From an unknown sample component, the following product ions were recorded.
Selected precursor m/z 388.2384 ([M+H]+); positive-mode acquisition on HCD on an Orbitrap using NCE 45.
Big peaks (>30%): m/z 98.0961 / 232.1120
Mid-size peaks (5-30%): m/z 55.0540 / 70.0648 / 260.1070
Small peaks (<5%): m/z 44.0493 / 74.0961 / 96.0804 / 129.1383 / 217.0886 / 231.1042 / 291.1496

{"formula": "C25H29N3O", "smiles": "Cc1nc2ccccc2c(-c2ccccc2)c1CC(=O)N(C)C1CCN(C)CC1"}
